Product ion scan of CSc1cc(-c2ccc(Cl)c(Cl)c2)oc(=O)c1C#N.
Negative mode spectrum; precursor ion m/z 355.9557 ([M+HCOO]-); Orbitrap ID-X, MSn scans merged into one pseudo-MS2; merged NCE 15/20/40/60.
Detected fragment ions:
44.9976;100
81.9757;3
89.9985;4
199.9907;6
219.9720;8
235.9673;13
267.9754;4
295.9335;7
311.9648;6
